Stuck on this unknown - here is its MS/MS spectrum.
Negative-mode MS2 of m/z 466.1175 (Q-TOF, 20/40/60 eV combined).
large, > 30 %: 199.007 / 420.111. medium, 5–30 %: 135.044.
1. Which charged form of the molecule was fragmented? [M+HCOO]-
2. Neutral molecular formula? C20H23NO7S
3. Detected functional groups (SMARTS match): amide; methoxy; benzene ring
4. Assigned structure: COc1ccc(CNC(=O)CCS(=O)(=O)c2ccc3c(c2)OCCO3)cc1OC
